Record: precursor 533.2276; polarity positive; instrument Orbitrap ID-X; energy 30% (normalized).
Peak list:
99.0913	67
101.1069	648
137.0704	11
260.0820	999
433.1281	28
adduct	[M+H]+
neutral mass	532.2198
precursor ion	C29H28F3N6O+
fragments	260.0820 C16H10N3O+, 101.1069 C5H13N2+, 99.0913 C5H11N2+
formula	C29H27F3N6O
rdbe	18
class	Anilides
groups	amide, tertiary amine, benzene ring, piperazine, pyrazole, pyrimidine, trifluoromethyl
smiles	Cc1ccc(C(=O)Nc2ccc(CN3CCN(C)CC3)c(C(F)(F)F)c2)cc1C#Cc1cnc2ccnn2c1
